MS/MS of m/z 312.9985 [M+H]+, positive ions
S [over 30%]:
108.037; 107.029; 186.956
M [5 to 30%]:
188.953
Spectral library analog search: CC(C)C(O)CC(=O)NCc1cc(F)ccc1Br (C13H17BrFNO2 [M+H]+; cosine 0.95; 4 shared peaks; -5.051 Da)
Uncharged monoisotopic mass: 311.9910
Provide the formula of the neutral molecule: C12H10BrFN2O2
Which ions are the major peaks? 186.956 C7H5BrF+, 108.037 C7H5F+, 107.029 C7H4F+
Give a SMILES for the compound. Cc1cc(C(=O)NCc2cc(Br)ccc2F)on1
Which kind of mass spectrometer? Bruker timsTOF Pro 2
Energy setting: 60 eV
CCS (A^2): 162.2
